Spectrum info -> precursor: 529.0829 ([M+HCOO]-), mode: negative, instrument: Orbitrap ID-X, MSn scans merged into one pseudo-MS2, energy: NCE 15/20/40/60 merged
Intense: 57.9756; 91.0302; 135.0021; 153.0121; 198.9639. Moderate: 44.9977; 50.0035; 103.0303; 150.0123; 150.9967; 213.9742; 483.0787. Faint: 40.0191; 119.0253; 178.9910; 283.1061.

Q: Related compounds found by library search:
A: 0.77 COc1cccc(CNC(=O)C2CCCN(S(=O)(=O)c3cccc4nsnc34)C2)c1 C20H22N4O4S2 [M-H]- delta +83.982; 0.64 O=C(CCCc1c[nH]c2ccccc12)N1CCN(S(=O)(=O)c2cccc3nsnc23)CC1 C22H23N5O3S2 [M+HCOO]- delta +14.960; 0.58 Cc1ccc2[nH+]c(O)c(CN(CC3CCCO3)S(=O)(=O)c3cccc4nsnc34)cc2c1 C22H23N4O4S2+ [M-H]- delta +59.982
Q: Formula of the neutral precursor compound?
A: C20H19F3N4O3S2
Q: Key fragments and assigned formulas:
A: 483.0787 C20H18F3N4O3S2-; 283.1061 C14H14F3N2O-; 198.9639 C6H3N2O2S2-; 135.0021 C6H3N2S-; 57.9756 CNS-; 50.0035 C3N-
Q: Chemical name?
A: 1-(2,1,3-benzothiadiazol-4-ylsulfonyl)-N-[3-(trifluoromethyl)benzyl]-4-piperidinecarboxamide
Q: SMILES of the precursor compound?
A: FC(F)(F)c1cccc(CNC(=O)C2CCN(S(=O)(=O)c3cccc4nsnc34)CC2)c1
